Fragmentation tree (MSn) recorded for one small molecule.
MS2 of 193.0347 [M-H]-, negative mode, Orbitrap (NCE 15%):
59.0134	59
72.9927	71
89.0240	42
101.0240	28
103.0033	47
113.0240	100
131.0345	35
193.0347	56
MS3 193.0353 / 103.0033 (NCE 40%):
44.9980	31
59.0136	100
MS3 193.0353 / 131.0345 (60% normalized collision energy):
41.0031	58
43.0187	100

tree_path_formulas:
C6H9O7-, minus C3H6O3 gives C3H3O4-
C6H9O7-, minus CH2O3 gives C5H7O4-
formula	C6H10O7
class	Organooxygen compounds / Carbohydrates and carbohydrate conjugates
smiles	O=C(O)C1OC(O)C(O)C(O)C1O
name	D-GlcA
